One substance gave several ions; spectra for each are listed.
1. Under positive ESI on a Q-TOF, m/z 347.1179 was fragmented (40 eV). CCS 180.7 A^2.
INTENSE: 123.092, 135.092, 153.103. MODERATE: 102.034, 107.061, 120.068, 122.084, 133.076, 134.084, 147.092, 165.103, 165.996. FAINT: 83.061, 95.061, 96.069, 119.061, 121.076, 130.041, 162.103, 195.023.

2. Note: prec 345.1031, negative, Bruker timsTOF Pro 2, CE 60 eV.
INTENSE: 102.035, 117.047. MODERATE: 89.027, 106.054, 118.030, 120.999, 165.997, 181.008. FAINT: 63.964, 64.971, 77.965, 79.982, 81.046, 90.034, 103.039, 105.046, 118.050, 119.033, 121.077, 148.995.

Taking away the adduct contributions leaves 346.1106 from 347.1179 as [M+H]+, 346.1104 from 345.1031 as [M-H]-.
1. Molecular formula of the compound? C16H18N4O3S
2. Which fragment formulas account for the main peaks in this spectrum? from the [M+H]+ precursor, 165.996 C7H4NO2S+, 153.103 C8H13N2O+, 135.092 C8H11N2+, 123.092 C7H11N2+, 122.084 C7H10N2+
3. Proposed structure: Cn1ccnc1C1OCCC1CNS(=O)(=O)c1cccc(C#N)c1
